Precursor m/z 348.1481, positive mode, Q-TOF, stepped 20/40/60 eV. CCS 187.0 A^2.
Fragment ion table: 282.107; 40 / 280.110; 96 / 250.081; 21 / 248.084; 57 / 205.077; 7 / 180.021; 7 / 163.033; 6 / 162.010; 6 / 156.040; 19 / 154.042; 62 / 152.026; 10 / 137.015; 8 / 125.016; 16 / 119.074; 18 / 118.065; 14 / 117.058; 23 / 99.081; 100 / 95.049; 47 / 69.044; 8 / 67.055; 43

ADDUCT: [M+H]+
NEUTRAL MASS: 347.1401
PRECURSOR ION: C18H23ClN3O2+
FRAGMENTS: 280.110 C15H19ClNO2+, 154.042 C8H9ClN+, 99.081 C6H11O+
DIAGNOSTIC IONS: 125.016 = chlorobenzyl
FORMULA: C18H22ClN3O2
RDBE: 9
GROUPS: amide, methoxy, benzene ring, imidazole, aryl chloride
SMILES: COC1(C(=O)NCC(c2ccc(Cl)cc2)n2ccnc2)CCCC1
NAME: N-[2-(4-chlorophenyl)-2-(1H-imidazol-1-yl)ethyl]-1-methoxycyclopentane-1-carboxamide
